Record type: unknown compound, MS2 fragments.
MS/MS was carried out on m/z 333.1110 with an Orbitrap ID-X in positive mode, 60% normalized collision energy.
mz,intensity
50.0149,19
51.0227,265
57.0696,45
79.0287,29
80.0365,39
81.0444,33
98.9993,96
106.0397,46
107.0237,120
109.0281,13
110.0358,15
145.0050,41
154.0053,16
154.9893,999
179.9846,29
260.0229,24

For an [M+H]+ ion, the uncharged species has mass 333.1110 - 1.0073 = 332.1037 Da.
Of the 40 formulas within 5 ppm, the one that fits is C16H17ClN4O2 (-0.8 ppm, RDBE 10).
Major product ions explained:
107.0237 C5H3N2O+, loss of C11H15ClN2O
106.0397 C5H4N3+, loss of C11H14ClNO2
81.0444 C4H5N2+, loss of C12H13ClN2O2
80.0365 C4H4N2+, loss of C12H14ClN2O2
57.0696 C4H9+, loss of C12H9ClN4O2; butyl cation
ID: CC(C)CNC(=O)c1ccc(NC(=O)c2ccnnc2)cc1Cl  FORMULA: C16H17ClN4O2
